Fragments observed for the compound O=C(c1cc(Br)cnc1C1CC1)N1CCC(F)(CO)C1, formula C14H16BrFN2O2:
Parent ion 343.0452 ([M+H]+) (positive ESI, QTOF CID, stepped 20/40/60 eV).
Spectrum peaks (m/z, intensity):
strong (>30%): 343.0459 [C14H17BrFN2O2+] 117.0574 [C8H7N+] 145.0525 [C9H7NO+] 223.9718
medium (5-30%): 195.9767 227.9845
Collision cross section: 170.3
